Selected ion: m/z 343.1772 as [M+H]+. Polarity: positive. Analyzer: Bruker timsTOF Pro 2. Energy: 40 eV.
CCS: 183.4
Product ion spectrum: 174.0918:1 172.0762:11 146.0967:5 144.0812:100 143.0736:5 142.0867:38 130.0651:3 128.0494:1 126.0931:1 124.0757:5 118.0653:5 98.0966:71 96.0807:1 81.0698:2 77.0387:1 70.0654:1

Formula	C18H22N4O3
Smiles	Cc1c(CC(=O)N2CCCC(C)(C(=O)O)C2)nnn1-c1ccccc1
